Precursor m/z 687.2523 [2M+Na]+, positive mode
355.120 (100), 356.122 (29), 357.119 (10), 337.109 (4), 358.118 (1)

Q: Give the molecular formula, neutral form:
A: C16H20N4O2S
Q: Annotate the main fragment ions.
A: 337.109 C16H18N4NaOS+
Q: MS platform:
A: Bruker timsTOF Pro 2
Q: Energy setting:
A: 60 eV
Q: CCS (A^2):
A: 252.7
